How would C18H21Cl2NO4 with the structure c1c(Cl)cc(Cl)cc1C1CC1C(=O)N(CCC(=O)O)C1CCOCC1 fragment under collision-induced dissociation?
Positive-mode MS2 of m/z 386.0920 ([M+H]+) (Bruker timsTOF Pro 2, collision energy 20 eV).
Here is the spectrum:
> 30 %	174.1132 [C8H16NO3+] 212.9876 [C10H7Cl2O+] 368.0832 [C18H20Cl2NO3+] 386.0932 [C18H22Cl2NO4+]
5–30 %	114.0919 [C6H12NO+] 178.0189 284.0248 [C13H12Cl2NO2+] 302.0354 [C13H14Cl2NO3+] 326.0719 [C16H18Cl2NO2+]
≤ 5 %	85.0659 [C5H9O+] 156.1031 [C8H14NO2+] 184.9926 [C9H7Cl2+]
